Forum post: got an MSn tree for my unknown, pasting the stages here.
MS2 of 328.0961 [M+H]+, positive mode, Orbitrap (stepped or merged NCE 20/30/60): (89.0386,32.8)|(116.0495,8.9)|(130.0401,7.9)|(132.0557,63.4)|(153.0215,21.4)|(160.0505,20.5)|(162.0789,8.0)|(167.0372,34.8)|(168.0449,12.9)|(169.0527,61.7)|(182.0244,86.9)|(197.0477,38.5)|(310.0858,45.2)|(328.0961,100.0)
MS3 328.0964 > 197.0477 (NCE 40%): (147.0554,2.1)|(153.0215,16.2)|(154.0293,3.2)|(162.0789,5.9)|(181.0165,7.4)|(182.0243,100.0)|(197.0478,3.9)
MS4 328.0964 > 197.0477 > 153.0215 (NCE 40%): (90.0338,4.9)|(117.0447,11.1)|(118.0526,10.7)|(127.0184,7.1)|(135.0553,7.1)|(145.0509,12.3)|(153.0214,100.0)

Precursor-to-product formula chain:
C16H15ClN5O+ -(C7H5N3)-> C9H10ClN2O+ -(C2H4O)-> C7H6ClN2+
FORMULA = C16H14ClN5O
SMILES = CN(C)c1c(Cl)cccc1NC(=O)c1nnc2ccccc2n1
